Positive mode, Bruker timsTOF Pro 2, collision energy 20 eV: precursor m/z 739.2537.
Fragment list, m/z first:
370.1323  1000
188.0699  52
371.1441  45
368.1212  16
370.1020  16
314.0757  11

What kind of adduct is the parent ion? [2M+H]+. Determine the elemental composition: C20H20ClN3O2. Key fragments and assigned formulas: 370.1323 C20H21ClN3O2+.
